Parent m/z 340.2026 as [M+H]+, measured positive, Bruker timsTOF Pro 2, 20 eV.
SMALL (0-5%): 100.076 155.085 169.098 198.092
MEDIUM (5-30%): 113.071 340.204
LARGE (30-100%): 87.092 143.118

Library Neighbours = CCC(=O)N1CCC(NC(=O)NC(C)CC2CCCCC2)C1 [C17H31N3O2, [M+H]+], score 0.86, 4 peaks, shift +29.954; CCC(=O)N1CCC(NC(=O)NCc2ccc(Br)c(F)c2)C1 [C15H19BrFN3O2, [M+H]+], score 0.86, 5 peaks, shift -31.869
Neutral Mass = 339.1947
Formula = C20H25N3O2
Groups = amide; urea; benzene ring; piperazine
Smiles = c1cccc2c(CCNC(=O)N3CCN(C(=O)CC)CC3)cccc12
